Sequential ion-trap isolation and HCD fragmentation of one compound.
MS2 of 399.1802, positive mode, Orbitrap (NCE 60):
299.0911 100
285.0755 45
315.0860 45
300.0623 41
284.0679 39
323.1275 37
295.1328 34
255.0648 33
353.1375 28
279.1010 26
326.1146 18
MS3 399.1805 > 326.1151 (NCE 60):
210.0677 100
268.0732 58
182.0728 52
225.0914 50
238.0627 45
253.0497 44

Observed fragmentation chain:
C23H27O6+ -(C4H9O)-> C19H18O5+
- Precursor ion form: [M+H-H2O]+
- Elemental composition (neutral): C23H28O7
- Identify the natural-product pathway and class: Shikimates and Phenylpropanoids > Lignans > Dibenzocyclooctadienes lignans
- Any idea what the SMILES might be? COc1cc2c(c(OC)c1OC)-c1c(cc3c(c1OC)OCO3)CC(C)C(C)(O)C2
- Molecule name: Besigomsin
- Detected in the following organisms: Schisandra chinensis, Kadsura interior, Kadsura heteroclita, Schisandra sphenanthera, among others
